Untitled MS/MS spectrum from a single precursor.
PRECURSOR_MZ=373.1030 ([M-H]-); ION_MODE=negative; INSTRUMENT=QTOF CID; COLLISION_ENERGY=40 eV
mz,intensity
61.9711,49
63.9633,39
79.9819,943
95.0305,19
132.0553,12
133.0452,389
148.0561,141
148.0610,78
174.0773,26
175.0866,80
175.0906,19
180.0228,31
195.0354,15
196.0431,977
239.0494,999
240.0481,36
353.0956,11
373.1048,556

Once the [M-H]- adduct is accounted for, M = 373.1030 + 1.0073 = 374.1103 Da.
Mass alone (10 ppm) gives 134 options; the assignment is C19H19FN2O3S, error +0.6 ppm, RDBE 11.
Assign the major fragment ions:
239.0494 C10H11N2O3S-, loss of C9H7F
196.0431 C9H10NO2S-, loss of C10H8FNO
148.0561 C9H7FN-, loss of C10H11NO3S
133.0452 C9H6F-, loss of C10H12N2O3S
79.9819 H2NO2S-, loss of C19H16FNO
Answer: C19H19FN2O3S, NS(=O)(=O)c1cc(C(=O)NC2CCc3cc(F)ccc32)cc2c1CCC2
